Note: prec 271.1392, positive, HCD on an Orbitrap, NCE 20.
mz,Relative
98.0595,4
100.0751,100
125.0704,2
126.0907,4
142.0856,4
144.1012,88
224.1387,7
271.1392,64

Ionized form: [M+H]+. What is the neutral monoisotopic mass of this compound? 270.1328. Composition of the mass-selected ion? C11H19N4O4+. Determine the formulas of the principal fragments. 224.1387 C11H18N3O2+, 144.1012 C7H14NO2+, 142.0856 C7H12NO2+, 126.0907 C7H12NO+, 100.0751 C5H10NO+, 98.0595 C5H8NO+. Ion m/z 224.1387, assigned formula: C11H18N3O2+. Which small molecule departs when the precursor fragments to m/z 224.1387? HNO2. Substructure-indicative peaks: 100.0751 = methylene-morpholinium. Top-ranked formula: C11H18N4O4. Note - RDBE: 5. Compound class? Imidazoles. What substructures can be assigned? alcohol, tertiary amine, nitro, morpholine, imidazole. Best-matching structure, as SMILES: Cc1ncc([N+](=O)[O-])n1CC(O)CN1CCOCC1. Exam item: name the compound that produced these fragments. Morinidazole (R enantiomer).
